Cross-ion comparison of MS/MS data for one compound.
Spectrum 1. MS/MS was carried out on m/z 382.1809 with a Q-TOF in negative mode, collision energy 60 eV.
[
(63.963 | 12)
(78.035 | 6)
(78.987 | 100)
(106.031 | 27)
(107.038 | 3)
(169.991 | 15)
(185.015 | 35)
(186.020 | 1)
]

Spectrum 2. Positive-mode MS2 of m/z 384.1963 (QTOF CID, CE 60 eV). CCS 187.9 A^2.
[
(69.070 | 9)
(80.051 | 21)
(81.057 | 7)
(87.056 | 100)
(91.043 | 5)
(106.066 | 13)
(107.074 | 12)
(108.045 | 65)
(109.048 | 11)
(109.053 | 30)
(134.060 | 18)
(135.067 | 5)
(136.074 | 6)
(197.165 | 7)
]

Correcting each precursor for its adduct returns 383.1882 from 382.1809 as [M-H]-; 383.1890 from 384.1963 as [M+H]+.
Question: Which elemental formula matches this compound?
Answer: C18H29N3O4S
Question: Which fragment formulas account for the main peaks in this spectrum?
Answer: from the [M-H]- precursor, 185.015 C7H7NO3S-, 169.991 C6H4NO3S-, 106.031 C6H4NO-, 78.987 CH3O2S-, 63.963 O2S-
Question: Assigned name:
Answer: 3-[2-(4-methanesulfonamidophenoxy)ethyl]-1-(4-methylcycloheptyl)urea
Question: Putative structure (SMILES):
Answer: CC1CCCC(NC(=O)NCCOc2ccc(NS(C)(=O)=O)cc2)CC1
